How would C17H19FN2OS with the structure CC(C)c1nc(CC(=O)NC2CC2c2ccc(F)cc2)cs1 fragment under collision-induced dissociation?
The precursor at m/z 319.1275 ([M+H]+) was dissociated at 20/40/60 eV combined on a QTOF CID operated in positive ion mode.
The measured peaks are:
{70.9957, 17}; {109.0453, 21} (C7H6F+); {115.0547, 22} (C9H7+); {135.0608, 45} (C9H8F+); {140.0533, 100} (C7H10NS+); {152.0875, 30} (C9H11FN+); {168.0481, 47} (C8H10NOS+); {319.1282, 50} (C17H20FN2OS+)
